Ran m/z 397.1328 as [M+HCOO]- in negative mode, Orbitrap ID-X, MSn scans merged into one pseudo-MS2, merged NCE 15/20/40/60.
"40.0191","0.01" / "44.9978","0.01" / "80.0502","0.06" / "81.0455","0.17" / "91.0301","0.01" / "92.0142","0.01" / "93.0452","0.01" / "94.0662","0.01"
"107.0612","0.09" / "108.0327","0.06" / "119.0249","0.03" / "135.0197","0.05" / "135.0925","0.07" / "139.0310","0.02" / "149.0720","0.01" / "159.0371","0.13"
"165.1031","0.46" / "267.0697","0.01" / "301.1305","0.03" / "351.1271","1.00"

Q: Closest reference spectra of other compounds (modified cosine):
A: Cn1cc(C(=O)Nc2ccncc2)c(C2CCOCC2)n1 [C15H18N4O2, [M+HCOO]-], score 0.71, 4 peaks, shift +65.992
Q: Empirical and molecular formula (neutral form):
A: C16H18F2N4O3
Q: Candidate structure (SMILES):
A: n1cc(NC(=O)c2cnn(C3CCOCC3)c2C)ccc1OC(F)F
